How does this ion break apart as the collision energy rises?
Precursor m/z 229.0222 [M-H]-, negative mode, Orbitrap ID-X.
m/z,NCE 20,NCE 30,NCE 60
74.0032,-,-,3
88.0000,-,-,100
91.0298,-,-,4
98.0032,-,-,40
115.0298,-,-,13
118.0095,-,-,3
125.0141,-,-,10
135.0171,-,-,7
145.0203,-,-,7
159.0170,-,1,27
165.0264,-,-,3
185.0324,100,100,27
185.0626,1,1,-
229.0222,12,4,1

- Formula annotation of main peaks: 185.0324 C8H4F3N2-, 125.0141 C8HN2-, 115.0298 C7H3N2-, 98.0032 C7N-
- What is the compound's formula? C9H5F3N2O2
- Structure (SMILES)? O=C(O)c1ccn2cc(C(F)(F)F)nc2c1
